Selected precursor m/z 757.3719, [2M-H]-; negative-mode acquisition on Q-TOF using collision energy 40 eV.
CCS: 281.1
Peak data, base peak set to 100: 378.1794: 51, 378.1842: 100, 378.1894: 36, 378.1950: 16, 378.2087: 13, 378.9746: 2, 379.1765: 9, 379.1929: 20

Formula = C22H25N3O3
Rdbe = 12
